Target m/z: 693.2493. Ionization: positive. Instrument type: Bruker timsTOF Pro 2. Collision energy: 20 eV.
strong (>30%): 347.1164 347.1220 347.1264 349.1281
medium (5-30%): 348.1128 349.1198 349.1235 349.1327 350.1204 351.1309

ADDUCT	[2M+H]+
FORMULA	C17H19ClN4O2
RDBE	10
